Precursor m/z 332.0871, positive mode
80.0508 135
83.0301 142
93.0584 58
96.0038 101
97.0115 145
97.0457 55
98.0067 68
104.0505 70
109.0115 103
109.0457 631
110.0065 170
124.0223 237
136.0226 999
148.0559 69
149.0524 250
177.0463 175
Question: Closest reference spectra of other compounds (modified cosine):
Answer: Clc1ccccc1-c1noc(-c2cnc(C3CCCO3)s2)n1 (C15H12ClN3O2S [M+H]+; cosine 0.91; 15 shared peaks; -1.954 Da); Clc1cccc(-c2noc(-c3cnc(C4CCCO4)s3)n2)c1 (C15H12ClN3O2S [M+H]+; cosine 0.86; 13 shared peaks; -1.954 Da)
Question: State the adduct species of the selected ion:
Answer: [M+H]+
Question: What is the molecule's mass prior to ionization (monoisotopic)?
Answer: 331.0791
Question: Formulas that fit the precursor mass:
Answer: C11H17F3NO5P (+0.5 ppm), C16H14FN3O2S (+2.3 ppm), C19H13N3OS (+5.7 ppm), C14H18ClNO6 (-7.4 ppm); 75 CHNOPSFCl formulas within 10 ppm
Question: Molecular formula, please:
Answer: C16H14FN3O2S
Question: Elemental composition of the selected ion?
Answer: C16H15FN3O2S+
Question: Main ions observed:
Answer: 177.0463 C9H6FN2O+, 149.0524 C8H6FN2+, 109.0457 C7H6F+
Question: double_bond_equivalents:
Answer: 11
Question: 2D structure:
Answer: Cc1cc(-c2noc(-c3cnc(C4CCCO4)s3)n2)ccc1F
Question: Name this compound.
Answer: 3-(4-fluoro-3-methylphenyl)-5-[2-(oxolan-2-yl)-1,3-thiazol-5-yl]-1,2,4-oxadiazole
Question: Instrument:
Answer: Bruker timsTOF Pro 2
Question: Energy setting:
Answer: 60 eV
Question: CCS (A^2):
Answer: 182.8
